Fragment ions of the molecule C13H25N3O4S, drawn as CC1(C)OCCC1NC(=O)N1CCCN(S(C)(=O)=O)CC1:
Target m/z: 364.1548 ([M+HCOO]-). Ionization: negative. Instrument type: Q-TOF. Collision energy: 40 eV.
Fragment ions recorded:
78.972:2% = HNO2S- | 78.986:11% = CH3O2S- | 120.012:12% = C3H6NO2S- | 177.071:100% = C6H13N2O2S- | 191.046:7%
Collision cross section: 181.6
